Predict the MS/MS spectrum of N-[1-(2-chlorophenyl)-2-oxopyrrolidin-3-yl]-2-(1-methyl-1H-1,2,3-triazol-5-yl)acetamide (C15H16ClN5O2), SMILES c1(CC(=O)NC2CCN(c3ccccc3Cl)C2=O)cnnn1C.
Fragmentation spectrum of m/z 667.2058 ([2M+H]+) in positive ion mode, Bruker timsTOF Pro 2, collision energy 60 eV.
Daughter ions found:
139.087	100
194.035	40
96.045	15	C5H6NO+
124.052	11
97.049	10
151.085	8
151.088	8
124.049	8	C5H6N3O+
166.041	7	C9H9ClN+
113.070	5	C5H9N2O+
211.063	5	C10H12ClN2O+
